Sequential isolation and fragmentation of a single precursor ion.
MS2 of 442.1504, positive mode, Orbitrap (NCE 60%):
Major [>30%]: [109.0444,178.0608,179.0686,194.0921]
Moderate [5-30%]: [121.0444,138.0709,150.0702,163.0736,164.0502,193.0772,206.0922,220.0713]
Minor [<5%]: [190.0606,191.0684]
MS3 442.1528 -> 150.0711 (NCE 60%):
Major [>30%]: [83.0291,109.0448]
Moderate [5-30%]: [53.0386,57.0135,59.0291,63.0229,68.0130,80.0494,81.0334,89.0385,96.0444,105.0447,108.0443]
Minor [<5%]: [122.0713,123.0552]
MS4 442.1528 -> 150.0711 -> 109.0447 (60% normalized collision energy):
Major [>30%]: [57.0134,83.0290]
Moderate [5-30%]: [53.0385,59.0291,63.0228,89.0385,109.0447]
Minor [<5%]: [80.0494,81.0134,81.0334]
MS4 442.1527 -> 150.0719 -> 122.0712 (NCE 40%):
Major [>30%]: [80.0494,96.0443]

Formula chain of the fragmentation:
C21H21FN5O5+ -(C12H12N4O5)-> C9H9FN+ -(C2H3N)-> C7H6F+
Precursor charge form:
[M+H]+
Determine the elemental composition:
C21H20FN5O5
Deduced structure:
COc1cc2nc(NC(=O)CN3C(=O)NC(C)(c4ccc(F)cc4)C3=O)[nH]c2cc1OC
